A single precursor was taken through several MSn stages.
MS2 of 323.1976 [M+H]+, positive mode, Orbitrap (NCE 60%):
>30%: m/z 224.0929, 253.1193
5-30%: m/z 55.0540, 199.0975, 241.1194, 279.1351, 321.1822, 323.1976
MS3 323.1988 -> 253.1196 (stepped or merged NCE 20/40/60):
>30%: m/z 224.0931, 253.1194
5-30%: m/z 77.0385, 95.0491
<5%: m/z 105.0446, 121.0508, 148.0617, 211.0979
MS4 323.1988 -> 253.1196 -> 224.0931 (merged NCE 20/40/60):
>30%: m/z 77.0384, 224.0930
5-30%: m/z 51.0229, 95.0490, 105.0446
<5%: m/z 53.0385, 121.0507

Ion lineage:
C18H23N6+ -(C5H10)-> C13H13N6+ -(CH3N)-> C12H10N5+
{"formula": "C18H22N6", "name": "1-methyl-6-(4-methylpiperidin-1-yl)-N-phenyl-1H-pyrazolo[3,4-d]pyrimidin-4-amine", "smiles": "CC1CCN(c2nc(Nc3ccccc3)c3cnn(C)c3n2)CC1"}
